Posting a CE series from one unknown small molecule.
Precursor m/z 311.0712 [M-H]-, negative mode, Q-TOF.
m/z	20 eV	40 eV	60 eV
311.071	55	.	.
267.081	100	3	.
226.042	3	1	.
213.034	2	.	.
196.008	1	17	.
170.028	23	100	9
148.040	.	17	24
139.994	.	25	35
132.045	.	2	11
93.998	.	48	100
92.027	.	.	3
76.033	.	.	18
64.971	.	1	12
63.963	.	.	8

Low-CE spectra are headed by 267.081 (C12H15N2O3S-); high-CE spectra are headed by 93.998 (CH4NO2S-).
Fragments	267.081 C12H15N2O3S-; 196.008 C8H6NO3S-; 170.028 C7H8NO2S-; 139.994 C6H4O2S-; 132.045 C8H6NO-; 93.998 CH4NO2S-; 76.033 C6H4-; 64.971 HO2S-
Formula	C13H16N2O5S
Smiles	CNS(=O)(=O)c1ccc(C(=O)N2CCC(C(=O)O)C2)cc1
